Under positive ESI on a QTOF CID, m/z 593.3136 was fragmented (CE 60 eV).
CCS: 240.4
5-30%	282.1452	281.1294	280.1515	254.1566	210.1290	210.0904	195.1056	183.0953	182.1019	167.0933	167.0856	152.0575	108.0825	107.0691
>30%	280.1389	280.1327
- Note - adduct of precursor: [2M+H]+
- Monoisotopic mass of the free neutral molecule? 296.1525
- Identify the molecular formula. C18H20N2O2
- Fragment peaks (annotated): 254.1566 C17H20NO+, 108.0825 C7H10N+
- Annotated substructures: amide, benzene ring
- Structure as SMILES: Cc1ccc(NC(=O)CCCc2ccccc2)cc1C(N)=O
